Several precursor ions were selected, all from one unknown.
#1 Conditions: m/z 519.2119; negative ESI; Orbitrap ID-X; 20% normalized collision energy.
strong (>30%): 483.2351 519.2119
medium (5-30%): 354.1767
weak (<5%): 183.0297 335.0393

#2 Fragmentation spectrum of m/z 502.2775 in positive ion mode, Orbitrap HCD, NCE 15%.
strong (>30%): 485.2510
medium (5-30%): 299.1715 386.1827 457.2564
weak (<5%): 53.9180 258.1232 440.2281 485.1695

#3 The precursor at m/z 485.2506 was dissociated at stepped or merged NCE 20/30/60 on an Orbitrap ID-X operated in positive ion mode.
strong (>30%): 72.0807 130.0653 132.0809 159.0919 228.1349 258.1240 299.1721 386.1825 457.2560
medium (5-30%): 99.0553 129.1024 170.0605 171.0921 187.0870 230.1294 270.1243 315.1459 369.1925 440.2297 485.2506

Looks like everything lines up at 484.2425 from 519.2119 as [M+Cl]-, 484.2437 from 502.2775 as [M+NH4]+, 484.2433 from 485.2506 as [M+H]+ neutral.
{"formula": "C24H32N6O5", "fragments": "from the [M+Cl]- precursor, 483.2351 C24H31N6O5-, 354.1767 C15H24N5O5-", "smiles": "CC1NC(=O)CNC(=O)C(C(C)C)NC(=O)C(C)NC(=O)C(Cc2c[nH]c3ccccc23)NC1=O"}
